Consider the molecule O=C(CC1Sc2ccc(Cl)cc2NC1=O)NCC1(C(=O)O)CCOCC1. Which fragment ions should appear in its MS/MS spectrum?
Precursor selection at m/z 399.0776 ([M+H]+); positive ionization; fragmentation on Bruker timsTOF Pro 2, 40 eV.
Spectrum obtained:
mz,intensity,formula
239.9893,344,C10H7ClNO2S+
221.9780,140,C10H5ClNOS+
211.9939,69,C9H7ClNOS+
197.9780,999,C8H5ClNOS+
183.9994,30,C8H7ClNS+
169.9831,131,C7H5ClNS+
114.0916,40,C6H12NO+
113.0600,23,C6H9O2+
97.0654,45,C6H9O+
